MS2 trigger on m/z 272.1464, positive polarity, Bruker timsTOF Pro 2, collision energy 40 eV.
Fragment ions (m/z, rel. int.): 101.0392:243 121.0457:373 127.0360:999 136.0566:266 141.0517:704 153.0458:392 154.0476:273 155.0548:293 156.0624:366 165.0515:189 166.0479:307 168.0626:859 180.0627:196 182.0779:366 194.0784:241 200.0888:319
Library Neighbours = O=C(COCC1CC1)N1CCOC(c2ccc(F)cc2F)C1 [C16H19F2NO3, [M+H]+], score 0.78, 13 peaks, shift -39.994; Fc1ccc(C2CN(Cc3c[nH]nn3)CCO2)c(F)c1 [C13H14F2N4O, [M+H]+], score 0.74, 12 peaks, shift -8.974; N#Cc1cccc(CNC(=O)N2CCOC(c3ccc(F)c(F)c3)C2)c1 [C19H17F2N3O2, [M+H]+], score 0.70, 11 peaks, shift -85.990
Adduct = [M+H]+
Neutral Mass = 271.1384
Formula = C14H19F2NO2
Fragments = 182.0779 C10H10F2N+; 168.0626 C9H8F2N+; 156.0624 C8H8F2N+; 141.0517 C8H7F2+; 127.0360 C7H5F2+
Rdbe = 5
Smiles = CCC(O)CN1CCOC(c2ccc(F)cc2F)C1
